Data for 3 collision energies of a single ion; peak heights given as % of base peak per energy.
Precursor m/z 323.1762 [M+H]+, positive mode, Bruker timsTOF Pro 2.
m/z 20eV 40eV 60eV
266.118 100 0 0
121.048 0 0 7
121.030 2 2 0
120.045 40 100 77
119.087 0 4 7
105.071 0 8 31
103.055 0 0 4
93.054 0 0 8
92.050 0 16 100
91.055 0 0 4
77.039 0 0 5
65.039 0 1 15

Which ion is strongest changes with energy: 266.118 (C17H16NO2+) at the low end, 92.050 (C6H6N+) at the high end.
Formula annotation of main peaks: 266.118 C17H16NO2+; 120.045 C7H6NO+; 105.071 C8H9+; 92.050 C6H6N+. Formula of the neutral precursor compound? C20H22N2O2. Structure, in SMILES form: C(Cc1ccc(C)cc1)C(=O)Nc1ccc(C(=O)NC2CC2)cc1.
